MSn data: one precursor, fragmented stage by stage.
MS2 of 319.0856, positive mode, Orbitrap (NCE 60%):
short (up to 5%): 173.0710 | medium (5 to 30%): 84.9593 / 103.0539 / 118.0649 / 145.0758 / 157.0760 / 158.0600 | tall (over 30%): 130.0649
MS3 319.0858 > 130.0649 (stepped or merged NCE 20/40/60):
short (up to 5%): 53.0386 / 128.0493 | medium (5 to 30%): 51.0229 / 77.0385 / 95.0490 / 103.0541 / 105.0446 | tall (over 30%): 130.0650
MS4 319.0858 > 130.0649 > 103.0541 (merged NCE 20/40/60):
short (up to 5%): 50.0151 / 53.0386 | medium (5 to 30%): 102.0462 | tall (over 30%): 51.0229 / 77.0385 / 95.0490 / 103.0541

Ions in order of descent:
C14H15N4O3S+ -(C5H7N3O3S)-> C9H8N+ -(CHN)-> C8H7+
{"adduct": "[M+H]+", "formula": "C14H14N4O3S", "smiles": "Cn1cc(S(=O)(=O)NCc2cccnc2-c2ccco2)cn1"}
